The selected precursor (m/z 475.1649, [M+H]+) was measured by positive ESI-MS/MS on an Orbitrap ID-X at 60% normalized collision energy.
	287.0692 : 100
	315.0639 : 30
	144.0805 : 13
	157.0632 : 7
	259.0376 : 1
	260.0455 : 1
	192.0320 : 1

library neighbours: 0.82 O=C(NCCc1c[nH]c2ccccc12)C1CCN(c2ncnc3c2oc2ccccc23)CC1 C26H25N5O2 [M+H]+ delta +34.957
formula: C25H23ClN6O2
fragments: 315.0639 C15H12ClN4O2+; 287.0692 C14H12ClN4O+; 144.0805 C10H10N+
rdbe: 17
smiles: C(Cc1c[nH]c2ccccc12)NC(=O)CCCc1nnc2c(=O)n(-c3ccc(Cl)cc3)ccn12
name: 4-[7-(4-CHLOROPHENYL)-8-OXO-7H,8H-[1,2,4]TRIAZOLO[4,3-A]PYRAZIN-3-YL]-N-[2-(1H-INDOL-3-YL)ETHYL]BUTANAMIDE
